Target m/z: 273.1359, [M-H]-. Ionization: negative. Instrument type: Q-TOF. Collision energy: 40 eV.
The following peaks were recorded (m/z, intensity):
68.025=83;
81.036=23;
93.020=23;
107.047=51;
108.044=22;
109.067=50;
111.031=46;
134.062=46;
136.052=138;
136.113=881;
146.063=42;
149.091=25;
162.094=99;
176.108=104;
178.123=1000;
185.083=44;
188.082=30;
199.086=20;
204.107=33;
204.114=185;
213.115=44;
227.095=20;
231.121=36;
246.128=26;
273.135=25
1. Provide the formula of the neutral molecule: C14H18N4O2
2. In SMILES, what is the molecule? O=C(c1c[nH]nn1)N1CCC(C)CC1c1ccc(C)o1
